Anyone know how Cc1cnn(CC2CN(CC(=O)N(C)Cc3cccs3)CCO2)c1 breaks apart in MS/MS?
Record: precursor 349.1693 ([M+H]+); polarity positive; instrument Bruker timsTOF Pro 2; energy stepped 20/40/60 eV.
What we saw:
70.066 45
82.065 28
84.081 43
94.065 26
95.061 61
97.011 928
99.006 47
109.076 43
112.076 562
121.076 118
139.087 159
151.087 41
169.097 70
194.129 721
251.151 39
349.170 999
Collision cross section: 181.6
